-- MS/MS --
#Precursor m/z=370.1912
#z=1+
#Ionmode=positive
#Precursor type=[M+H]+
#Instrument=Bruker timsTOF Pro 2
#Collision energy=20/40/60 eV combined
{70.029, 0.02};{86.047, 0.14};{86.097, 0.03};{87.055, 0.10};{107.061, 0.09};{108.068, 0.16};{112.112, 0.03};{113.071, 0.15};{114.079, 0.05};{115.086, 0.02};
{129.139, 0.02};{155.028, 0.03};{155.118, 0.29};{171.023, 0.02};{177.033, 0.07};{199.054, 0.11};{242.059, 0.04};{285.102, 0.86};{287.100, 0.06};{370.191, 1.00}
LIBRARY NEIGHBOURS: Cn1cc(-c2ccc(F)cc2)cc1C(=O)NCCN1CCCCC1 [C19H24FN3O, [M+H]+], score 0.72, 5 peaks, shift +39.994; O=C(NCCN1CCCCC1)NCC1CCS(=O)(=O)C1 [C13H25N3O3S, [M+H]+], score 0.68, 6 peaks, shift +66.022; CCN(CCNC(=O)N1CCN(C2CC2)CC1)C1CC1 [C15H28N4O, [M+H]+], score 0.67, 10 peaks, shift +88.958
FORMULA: C16H27N5O3S
PRECURSOR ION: C16H28N5O3S+
SMILES: CCN(CCNC(=O)N1CCS(=O)(=O)CC1c1cnn(C)c1)C1CC1
